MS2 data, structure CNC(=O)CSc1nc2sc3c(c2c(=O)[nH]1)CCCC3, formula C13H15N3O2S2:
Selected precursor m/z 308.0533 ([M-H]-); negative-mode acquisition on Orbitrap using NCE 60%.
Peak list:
M (5-30%) at m/z 72.975 [C2HOS-]	150.001	162.038	205.043 [C10H9N2OS-]	206.039	220.984 [C9H5N2OS2-]	249.016 [C11H9N2OS2-].
S (30-100%) at m/z 41.998 [CNO-]	55.030	57.975 [CNS-]	178.033	234.070.
